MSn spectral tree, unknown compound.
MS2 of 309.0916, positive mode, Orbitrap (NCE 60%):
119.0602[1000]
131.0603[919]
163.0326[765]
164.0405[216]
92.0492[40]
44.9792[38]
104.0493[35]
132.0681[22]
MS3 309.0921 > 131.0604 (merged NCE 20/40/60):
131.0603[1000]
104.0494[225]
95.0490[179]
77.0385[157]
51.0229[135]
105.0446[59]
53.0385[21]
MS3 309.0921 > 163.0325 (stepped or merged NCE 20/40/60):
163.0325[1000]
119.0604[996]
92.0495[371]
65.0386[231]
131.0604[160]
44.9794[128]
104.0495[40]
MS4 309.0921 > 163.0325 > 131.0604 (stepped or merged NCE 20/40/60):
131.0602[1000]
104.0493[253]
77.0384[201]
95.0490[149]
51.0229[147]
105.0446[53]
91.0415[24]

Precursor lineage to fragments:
C15H13N6S+ -(C7H6N4S)-> C8H7N2+
C15H13N6S+ -(C7H6N4)-> C8H7N2S+ -(S)-> C8H7N2+
- Adduct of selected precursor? [M+H]+
- MolecularFormula: C15H12N6S
- Structure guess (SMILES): c1cccc(-n2nnnc2SCc2nc3ccccc3[nH]2)c1
